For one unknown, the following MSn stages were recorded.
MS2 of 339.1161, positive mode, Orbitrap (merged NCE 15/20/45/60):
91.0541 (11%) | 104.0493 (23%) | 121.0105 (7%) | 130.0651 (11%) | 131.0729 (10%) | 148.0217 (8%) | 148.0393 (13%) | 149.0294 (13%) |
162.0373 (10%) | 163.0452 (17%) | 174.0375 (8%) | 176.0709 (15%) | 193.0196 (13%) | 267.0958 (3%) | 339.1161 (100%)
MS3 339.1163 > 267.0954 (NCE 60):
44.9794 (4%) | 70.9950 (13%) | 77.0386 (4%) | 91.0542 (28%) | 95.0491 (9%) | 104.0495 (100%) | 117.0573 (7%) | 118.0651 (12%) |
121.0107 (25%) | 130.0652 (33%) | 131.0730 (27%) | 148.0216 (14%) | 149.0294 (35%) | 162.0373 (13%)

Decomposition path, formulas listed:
C19H19N2O2S+ -(C3H4O2)-> C16H15N2S+
adduct: [M+H]+
formula: C19H18N2O2S
name: Neuropathiazol
smiles: CCOC(=O)c1ccc(N(C)c2csc(-c3ccccc3)n2)cc1
